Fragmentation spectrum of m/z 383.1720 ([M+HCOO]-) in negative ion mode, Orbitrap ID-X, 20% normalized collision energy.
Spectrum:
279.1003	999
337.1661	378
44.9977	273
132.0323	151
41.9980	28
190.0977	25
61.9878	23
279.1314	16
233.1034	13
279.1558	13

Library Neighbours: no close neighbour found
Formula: C19H22N4O2
Precursor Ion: C20H23N4O4-
Fragments: 337.1661 C19H21N4O2-, 132.0323 C7H4N2O-
Neutral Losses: CH2O2 (formic acid from the adduct) to 337.1661
Diagnostic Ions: 41.9980 = cyanate
Groups: tertiary amine; urea; benzene ring
Smiles: CN(C)Cc1noc2ccc(NC(=O)NCCc3ccccc3)cc12
